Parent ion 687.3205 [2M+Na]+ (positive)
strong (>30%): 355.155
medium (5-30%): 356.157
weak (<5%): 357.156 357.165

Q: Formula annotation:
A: C17H21FN4O2
Q: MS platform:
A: Bruker timsTOF Pro 2
Q: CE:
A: 20 eV
Q: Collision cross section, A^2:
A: 263.4
